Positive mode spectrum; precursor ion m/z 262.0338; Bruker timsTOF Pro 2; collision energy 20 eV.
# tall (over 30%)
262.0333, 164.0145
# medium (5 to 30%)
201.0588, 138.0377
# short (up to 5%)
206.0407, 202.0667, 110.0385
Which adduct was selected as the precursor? [M+H-CH3OH]+. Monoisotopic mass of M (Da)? 293.0522. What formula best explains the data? C14H12FNO3S. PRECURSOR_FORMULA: C13H9FNO2S+. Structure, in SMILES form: c1cc(C(=O)OC)cc(NC(=O)Cc2cccs2)c1F. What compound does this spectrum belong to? methyl 4-fluoro-3-[2-(thiophen-2-yl)acetamido]benzoate.
